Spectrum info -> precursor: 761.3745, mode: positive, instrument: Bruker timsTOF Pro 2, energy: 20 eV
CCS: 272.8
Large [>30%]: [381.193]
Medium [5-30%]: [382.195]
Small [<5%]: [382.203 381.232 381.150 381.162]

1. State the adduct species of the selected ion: [2M+H]+
2. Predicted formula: C21H24N4O3
